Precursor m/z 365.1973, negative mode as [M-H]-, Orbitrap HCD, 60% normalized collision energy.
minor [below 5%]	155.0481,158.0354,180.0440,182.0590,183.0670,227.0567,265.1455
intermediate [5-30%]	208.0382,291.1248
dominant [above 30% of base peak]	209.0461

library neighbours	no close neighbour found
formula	C21H26N4O2
precursor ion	C21H25N4O2-
class	Organoheterocyclic compounds > Diazanaphthalenes > Benzodiazines
smiles	CCC(C)OC(=O)c1c(N)n(C2CCCCC2)c2nc3ccccc3nc12
